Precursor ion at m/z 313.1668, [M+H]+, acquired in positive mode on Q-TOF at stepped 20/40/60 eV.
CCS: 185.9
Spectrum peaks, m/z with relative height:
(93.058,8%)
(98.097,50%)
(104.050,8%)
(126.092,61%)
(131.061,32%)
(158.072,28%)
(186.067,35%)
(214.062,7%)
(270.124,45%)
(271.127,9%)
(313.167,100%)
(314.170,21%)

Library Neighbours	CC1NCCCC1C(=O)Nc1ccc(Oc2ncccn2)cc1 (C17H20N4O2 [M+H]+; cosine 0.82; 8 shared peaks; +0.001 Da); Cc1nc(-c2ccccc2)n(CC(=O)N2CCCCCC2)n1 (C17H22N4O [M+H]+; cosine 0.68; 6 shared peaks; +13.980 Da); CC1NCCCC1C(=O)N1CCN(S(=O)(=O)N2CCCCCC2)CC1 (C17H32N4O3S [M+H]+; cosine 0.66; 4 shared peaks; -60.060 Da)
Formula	C17H20N4O2
Fragments	270.124 C15H16N3O2+; 186.067 C10H8N3O+; 158.072 C9H8N3+; 126.092 C7H12NO+; 98.097 C6H12N+
Smiles	CC1NCCCC1C(=O)Nc1ccc(Oc2cnccn2)cc1
